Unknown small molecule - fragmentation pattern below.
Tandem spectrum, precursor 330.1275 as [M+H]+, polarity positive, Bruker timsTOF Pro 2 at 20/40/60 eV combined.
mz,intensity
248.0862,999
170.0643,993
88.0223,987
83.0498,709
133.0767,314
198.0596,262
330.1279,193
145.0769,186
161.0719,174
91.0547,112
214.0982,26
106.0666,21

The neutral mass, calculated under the [M+H]+ assumption, is 330.1275 - 1.0073 = 329.1202 Da.
Mass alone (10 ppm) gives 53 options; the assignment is C17H19N3O2S, error +1.3 ppm, RDBE 10.
Key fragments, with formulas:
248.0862 C12H14N3OS+, loss of C5H6O
170.0643 C8H12NOS+, loss of C9H8N2O
133.0767 C8H9N2+, loss of C9H11NO2S
88.0223 C3H6NS+, loss of C14H14N2O2
83.0498 C5H7O+, loss of C12H13N3OS
Parts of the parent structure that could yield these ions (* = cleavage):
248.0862 *N1CSCC1c1nc(-c2ccc(C)cc2)no1
170.0643 *C1CSCN1C(=O)C1CCC1
88.0223 *C1CSCN1*
83.0498 *C(=O)C1CCC1
Annotation: Cc1ccc(-c2noc(C3CSCN3C(=O)C3CCC3)n2)cc1, C17H19N3O2S
